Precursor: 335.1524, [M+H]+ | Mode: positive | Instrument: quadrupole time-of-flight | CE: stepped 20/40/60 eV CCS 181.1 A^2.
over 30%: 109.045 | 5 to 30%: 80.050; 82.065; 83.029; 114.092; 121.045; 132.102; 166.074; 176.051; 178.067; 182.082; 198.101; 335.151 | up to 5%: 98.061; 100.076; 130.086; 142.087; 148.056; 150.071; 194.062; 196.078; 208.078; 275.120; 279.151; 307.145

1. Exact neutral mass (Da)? 334.1441
2. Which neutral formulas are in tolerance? C16H19FN4O3 (+3.0 ppm), C12H24F2O8 (+3.6 ppm), C24H18N2 (-5.6 ppm), C19H18N4O2 (+6.4 ppm), C14H27N2O3PS (-8.6 ppm); 54 CHNOPSFCl formulas within 10 ppm
3. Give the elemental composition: C16H19FN4O3
4. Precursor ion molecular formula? C16H20FN4O3+
5. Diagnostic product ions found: 109.045 = fluorobenzyl
6. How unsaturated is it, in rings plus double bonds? 9
7. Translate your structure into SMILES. COC1CC(CO)N(C(=O)c2cn(Cc3cccc(F)c3)nn2)C1
